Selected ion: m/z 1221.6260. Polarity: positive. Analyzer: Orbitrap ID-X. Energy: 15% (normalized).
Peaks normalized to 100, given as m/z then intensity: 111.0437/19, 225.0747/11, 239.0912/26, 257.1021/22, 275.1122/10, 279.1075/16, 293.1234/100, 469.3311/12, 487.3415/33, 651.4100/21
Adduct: [M+H]+
Formula: C59H96O26
Np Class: Terpenoids; Triterpenoids; Oleanane triterpenoids
Smiles: CC1OC(OC2C(O)CC3(C)C(CCC4(C)C3CC=C3C5CC(C)(C)CCC5(C(=O)OC5OC(C)C(O)C(O)C5OC5OC(C)C(OC6OCC(O)C(OC7OC(C)C(O)C(O)C7O)C6O)C(O)C5O)C(O)CC34C)C2(C)CO)C(O)C(O)C1O
Reported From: Bellis perennis, Aster bellidiastrum
